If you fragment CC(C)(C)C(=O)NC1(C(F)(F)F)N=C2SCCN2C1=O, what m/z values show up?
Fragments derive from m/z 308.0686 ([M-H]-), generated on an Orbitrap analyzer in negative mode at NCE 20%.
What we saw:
MZ         Int.
57.975     0.36
165.998    0.04
190.993    0.05
223.068    0.02
248.063    1.00
250.996    0.17
308.066    0.50
